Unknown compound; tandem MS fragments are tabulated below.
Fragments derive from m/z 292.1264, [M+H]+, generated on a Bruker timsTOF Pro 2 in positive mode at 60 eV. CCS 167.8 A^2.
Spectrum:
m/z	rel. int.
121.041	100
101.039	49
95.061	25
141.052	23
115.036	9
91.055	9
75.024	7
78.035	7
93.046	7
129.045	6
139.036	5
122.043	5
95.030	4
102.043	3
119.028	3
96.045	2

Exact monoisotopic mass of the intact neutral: 291.1183. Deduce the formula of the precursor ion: C15H16F2N3O+. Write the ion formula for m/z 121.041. C6H5N2O+. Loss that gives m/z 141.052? C7H9N3O. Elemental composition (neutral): C15H15F2N3O. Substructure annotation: urea; benzene ring; pyridine; aryl fluoride. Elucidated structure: CC(c1ccc(F)c(F)c1)N(C)C(=O)Nc1ccncc1.
